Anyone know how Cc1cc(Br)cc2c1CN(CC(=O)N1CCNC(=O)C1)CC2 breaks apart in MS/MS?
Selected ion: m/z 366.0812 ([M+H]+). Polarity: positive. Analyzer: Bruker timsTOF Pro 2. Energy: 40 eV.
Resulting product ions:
113.071, 3 = C5H9N2O+
130.078, 6 = C10H10+
132.094, 12 = C10H12+
142.098, 4 = C6H12N3O+
144.081, 2 = C10H10N+
158.097, 8 = C11H12N+
159.104, 8 = C11H13N+
211.012, 3 = C10H12Br+
238.023, 100 = C11H13BrN+
Ion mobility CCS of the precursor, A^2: 184.4
